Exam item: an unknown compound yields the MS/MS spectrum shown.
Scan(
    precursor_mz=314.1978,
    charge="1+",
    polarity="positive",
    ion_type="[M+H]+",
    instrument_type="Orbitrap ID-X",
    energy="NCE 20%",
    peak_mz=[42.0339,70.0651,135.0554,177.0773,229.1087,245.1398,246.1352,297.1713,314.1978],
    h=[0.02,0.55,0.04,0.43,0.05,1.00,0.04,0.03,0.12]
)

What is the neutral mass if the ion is [M+H]+? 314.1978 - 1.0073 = 313.1905 Da.
Mass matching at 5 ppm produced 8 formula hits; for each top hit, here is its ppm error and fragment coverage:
C9H25ClFN9 -0.1 ppm, 78%
C17H23N5O +0.8 ppm, 100%
C17H31NS2 +2.3 ppm, 78%
Fragments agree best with C17H23N5O, which has 9 rings plus double bonds and a +0.8 ppm error.
So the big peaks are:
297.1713 C17H21N4O+, loss of ammonia (H3N)
246.1352 C12H16N5O+, loss of C5H8
245.1398 C13H17N4O+, loss of C4H7N
229.1087 C12H13N4O+, loss of C5H11N
177.0773 C8H9N4O+, loss of C9H15N
70.0651 C4H8N+, loss of C13H16N4O
Portions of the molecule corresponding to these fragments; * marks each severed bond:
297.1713 *C1(c2noc(-c3ccnc(N(C)C4CCCC4)c3)n2)CCC1
246.1352 *N(C)c1cc(-c2nc(C3(N)CCC3)no2)ccn1
245.1398 *c1noc(-c2ccnc(N(C)C3CCCC3)c2)n1
177.0773 *c1noc(-c2ccnc(N(*)C)c2)n1
So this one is 4-[3-(1-aminocyclobutyl)-1,2,4-oxadiazol-5-yl]-N-cyclopentyl-N-methylpyridin-2-amine, C17H23N5O, with SMILES CN(c1cc(-c2nc(C3(N)CCC3)no2)ccn1)C1CCCC1.
